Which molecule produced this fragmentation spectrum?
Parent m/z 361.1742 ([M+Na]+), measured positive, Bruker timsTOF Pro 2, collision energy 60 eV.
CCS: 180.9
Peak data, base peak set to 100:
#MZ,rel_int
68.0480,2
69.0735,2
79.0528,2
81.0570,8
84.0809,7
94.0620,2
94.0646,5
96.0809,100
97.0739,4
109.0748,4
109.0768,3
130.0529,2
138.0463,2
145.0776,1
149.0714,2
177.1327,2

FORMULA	C18H22N6O
SMILES	Cc1cc(C)n(CC2CCCN2Cc2nc(-c3ccccn3)no2)n1
